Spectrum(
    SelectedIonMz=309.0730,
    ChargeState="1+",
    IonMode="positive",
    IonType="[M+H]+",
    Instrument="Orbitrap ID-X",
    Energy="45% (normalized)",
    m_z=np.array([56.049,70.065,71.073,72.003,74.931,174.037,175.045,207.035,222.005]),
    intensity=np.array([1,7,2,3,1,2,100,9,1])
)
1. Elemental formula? C14H16N2O2S2
2. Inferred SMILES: Cc1csc(-c2ccc(S(=O)(=O)NC3(C)CC3)cc2)n1
